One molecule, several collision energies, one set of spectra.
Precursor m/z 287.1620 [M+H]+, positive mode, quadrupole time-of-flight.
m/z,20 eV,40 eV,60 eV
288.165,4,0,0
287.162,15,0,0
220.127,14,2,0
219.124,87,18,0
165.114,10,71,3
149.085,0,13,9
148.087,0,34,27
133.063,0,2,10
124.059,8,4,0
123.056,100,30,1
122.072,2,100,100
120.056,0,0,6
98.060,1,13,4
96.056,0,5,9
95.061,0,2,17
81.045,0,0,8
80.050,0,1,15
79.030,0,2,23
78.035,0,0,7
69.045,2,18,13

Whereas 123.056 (C6H7N2O+) is the most intense fragment under gentle conditions, 122.072 (C6H8N3+) prevails under harsh ones.
Fragments: 219.124 C11H15N4O+, 165.114 C8H13N4+, 148.087 C8H10N3+, 123.056 C6H7N2O+, 122.072 C6H8N3+, 98.060 C5H8NO+, 95.061 C5H7N2+, 80.050 C5H6N+
Formula: C14H18N6O
Smiles: O=C(CCn1cccn1)N1CCN(c2ncccn2)CC1
